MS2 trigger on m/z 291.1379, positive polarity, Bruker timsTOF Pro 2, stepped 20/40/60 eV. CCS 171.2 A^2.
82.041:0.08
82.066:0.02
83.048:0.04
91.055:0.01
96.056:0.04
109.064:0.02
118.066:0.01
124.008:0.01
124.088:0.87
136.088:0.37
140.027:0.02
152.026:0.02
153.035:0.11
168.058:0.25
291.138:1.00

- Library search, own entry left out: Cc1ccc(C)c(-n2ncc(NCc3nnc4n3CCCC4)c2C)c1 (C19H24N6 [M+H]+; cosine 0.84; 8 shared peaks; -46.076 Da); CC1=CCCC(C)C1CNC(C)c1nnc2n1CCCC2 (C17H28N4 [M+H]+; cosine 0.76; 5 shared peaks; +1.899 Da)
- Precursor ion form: [M+H]+
- What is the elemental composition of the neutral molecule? C15H19ClN4
- Deduced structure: CCc1ccc(NCc2nnc3n2CCCC3)cc1Cl
